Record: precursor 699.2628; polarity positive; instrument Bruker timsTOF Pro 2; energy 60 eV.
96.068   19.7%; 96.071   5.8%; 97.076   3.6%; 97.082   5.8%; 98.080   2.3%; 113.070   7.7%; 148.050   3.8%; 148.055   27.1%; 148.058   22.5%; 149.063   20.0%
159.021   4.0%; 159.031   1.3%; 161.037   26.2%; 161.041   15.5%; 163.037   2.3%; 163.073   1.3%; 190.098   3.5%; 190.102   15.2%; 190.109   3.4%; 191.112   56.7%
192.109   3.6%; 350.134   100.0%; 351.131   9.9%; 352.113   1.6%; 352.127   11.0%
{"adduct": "[2M+H]+", "neutral_mass": "349.1260", "formula": "C17H20FN3O2S", "fragments": "190.102 C12H13FN+; 148.055 C9H7FN+; 97.076 C5H9N2+", "smiles": "Cc1c(S(=O)(=O)N2CC3(CCCC3)c3c(F)cccc32)cnn1C"}
